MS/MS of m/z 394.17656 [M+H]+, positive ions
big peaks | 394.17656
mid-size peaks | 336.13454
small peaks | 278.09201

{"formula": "C22H23N3O4", "rdbe": "13", "class": "Diazanaphthalenes / Benzodiazines", "name": "Erlotinib", "smiles": "C#Cc1cccc(Nc2ncnc3cc(OCCOC)c(OCCOC)cc23)c1", "instrument": "Orbitrap ID-X", "collision_energy": "20% (normalized)"}
